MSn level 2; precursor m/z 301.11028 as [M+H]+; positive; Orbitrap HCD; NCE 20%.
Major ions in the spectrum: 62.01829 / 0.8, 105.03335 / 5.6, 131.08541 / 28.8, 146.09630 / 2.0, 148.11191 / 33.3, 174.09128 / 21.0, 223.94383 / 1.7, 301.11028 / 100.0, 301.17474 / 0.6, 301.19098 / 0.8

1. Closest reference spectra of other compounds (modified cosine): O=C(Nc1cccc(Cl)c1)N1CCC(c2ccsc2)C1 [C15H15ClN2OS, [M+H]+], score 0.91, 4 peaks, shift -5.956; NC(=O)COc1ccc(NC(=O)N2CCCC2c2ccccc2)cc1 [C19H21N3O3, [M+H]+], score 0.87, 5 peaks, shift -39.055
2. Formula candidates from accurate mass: C17H17ClN2O (+0.2 ppm), C8H13FN10S (+0.2 ppm), C9H19Cl2FN6 (-0.7 ppm), C15H21FOS2 (+4.1 ppm); 19 CHNOPSFCl formulas within 5 ppm
3. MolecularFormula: C17H17ClN2O
4. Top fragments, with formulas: 174.09128 C11H12NO+; 148.11191 C10H14N+; 131.08541 C10H11+; 105.03335 C7H5O+
5. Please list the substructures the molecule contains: urea, benzene ring, pyrrolidine, aryl chloride
6. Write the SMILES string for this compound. O=C(Nc1ccc(Cl)cc1)N1CCC(c2ccccc2)C1
